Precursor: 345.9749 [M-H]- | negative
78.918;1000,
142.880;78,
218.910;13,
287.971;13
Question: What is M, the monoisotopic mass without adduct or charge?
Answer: 346.9827
Question: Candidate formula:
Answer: C12H14BrNO4S
Question: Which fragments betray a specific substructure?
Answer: 78.918 = bromide
Question: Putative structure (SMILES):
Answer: O=C(O)CN(CC1CC1)S(=O)(=O)c1ccccc1Br
Question: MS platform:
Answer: Bruker timsTOF Pro 2
Question: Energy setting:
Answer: 40 eV
Question: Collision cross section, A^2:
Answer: 244.5
